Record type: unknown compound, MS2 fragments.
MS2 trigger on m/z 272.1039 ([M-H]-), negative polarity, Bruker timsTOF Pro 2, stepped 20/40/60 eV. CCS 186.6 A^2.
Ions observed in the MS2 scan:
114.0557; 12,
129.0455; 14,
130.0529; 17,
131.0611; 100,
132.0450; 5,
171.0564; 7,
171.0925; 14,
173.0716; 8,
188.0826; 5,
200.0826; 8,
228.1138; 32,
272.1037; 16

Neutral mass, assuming [M-H]-: 272.1039 + 1.0073 = 273.1112 Da.
Only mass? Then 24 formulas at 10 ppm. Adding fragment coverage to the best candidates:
C14H15N3O3 -0.6 ppm, 100%
C8H16N7O2P +3.2 ppm, 100%
C7H21ClN5O2P -3.5 ppm, 93%
Rather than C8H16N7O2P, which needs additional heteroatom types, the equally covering C14H15N3O3 is selected (-0.6 ppm, RDBE 9).
Working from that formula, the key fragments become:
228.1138 C13H14N3O-, loss of carbon dioxide (CO2)
200.0826 C11H10N3O-, loss of C3H4O2
131.0611 C8H7N2-, loss of C6H7NO3
129.0455 C8H5N2-, loss of C6H9NO3
114.0557 C5H8NO2-, loss of C9H6N2O
Fragment-to-structure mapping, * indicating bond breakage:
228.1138 *CN(C(=O)c1cnn2ccc(C)cc12)C1CC1
200.0826 *c1ccn2ncc(C(=O)N(*)C3CC3)c2c1
131.0611 *c1cnn2ccc(C)cc12
129.0455 *c1cnn2ccc(C)cc12
Conclusion: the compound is c1(C)ccn2ncc(C(=O)N(CC(=O)O)C3CC3)c2c1, formula C14H15N3O3.
